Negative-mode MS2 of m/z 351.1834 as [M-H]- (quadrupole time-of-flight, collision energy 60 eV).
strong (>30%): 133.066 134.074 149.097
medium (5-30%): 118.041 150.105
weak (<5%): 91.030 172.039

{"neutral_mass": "352.1899", "formula": "C20H24N4O2", "groups": "amide; benzene ring; pyridine", "smiles": "CC(Oc1cccc(C(C)(C)C)c1)C(=O)NCc1nnc2ccccn12", "name": "2-(3-tert-butylphenoxy)-N-({[1,2,4]triazolo[4,3-a]pyridin-3-yl}methyl)propanamide"}
